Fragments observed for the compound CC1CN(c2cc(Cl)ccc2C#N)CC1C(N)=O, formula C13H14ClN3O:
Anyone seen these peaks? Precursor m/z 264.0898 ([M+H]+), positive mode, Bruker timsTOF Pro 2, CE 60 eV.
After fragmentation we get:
Dominant, 30-100%: [100.019 / 135.996 / 163.006 / 164.002 / 166.065 / 167.074 / 168.072]
Intermediate, 5-30%: [111.000 / 151.019 / 154.066 / 169.076 / 181.077 / 182.085 / 183.092 / 201.035 / 203.039]
Collision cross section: 157.2
